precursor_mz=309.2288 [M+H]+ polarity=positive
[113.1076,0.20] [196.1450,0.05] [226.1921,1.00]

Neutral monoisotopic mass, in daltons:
308.2212
Give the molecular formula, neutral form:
C16H28N4O2
For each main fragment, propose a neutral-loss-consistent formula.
226.1921 C12H24N3O+, 196.1450 C10H18N3O+, 113.1076 C6H13N2+
For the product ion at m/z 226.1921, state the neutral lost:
C4H5NO
Give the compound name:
4-[1-(cyclopentylcarbamoyl)ethyl]-N-(prop-2-en-1-yl)piperazine-1-carboxamide
Elucidated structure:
C1(NC(=O)C(C)N2CCN(C(=O)NCC=C)CC2)CCCC1
MS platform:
Bruker timsTOF Pro 2
CE:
20 eV
CCS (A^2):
184.0
